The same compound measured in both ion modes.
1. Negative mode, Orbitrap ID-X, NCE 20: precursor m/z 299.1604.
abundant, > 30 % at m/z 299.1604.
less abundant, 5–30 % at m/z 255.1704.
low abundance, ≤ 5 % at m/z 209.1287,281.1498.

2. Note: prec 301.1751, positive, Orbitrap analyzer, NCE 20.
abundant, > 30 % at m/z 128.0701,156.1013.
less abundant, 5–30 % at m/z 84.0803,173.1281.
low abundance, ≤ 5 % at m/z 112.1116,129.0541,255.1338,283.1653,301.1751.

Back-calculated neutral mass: 300.1677 from 299.1604 as [M-H]-; 300.1678 from 301.1751 as [M+H]+.
1. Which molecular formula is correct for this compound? C14H24N2O5
2. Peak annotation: from the [M+H]+ precursor, 173.1281 C8H17N2O2+; 156.1013 C8H14NO2+; 129.0541 C6H9O3+; 128.0701 C6H10NO2+; 84.0803 C5H10N+
3. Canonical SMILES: CCOC(=O)N1CCC(NC(=O)CC(C)CC(=O)O)CC1
4. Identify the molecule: 5-{[1-(ethoxycarbonyl)piperidin-4-yl]amino}-3-methyl-5-oxopentanoic acid
